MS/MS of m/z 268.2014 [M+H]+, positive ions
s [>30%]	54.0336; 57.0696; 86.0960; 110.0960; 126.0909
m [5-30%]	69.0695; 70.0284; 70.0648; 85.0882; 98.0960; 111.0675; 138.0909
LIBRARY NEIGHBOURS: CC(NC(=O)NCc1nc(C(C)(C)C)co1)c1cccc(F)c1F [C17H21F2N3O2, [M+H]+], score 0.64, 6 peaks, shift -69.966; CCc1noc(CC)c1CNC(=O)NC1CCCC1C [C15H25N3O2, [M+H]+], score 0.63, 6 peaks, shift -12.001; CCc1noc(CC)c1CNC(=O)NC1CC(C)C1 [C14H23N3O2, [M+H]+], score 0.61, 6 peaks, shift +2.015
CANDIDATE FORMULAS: C9H26ClN7 (+1.1 ppm), C14H25N3O2 (-2.1 ppm), C7H22FN9O (+3.7 ppm), C7H25N9S (-4.6 ppm)
FORMULA: C14H25N3O2
RDBE: 4
SMILES: CC(C)C(C)(NCc1nc(C(C)(C)C)co1)C(N)=O
INSTRUMENT: Orbitrap ID-X
COLLISION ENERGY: 60% (normalized)
